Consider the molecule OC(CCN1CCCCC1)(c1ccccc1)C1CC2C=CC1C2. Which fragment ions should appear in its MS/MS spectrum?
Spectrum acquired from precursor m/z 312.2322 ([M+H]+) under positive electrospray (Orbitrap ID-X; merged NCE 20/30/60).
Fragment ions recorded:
LOW [up to 5%]: 294.2221 [C21H28N+] 55.0541 [C4H7+]
MID [5 to 30%]: 312.2324 [C21H30NO+] 70.0649 [C4H8N+]
HIGH [over 30%]: 98.0961 [C6H12N+]
